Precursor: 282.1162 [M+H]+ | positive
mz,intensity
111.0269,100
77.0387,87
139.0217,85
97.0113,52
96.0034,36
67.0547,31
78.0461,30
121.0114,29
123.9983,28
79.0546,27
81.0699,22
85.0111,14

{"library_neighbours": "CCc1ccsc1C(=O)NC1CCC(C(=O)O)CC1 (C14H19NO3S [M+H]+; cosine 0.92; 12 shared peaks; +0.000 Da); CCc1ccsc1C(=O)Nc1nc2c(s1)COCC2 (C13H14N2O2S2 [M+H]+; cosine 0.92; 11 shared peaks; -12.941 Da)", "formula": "C14H19NO3S", "smiles": "CCc1ccsc1C(=O)NC1CCCCC1C(=O)O", "instrument": "Bruker timsTOF Pro 2", "collision_energy": "60 eV", "ccs": "161.8"}
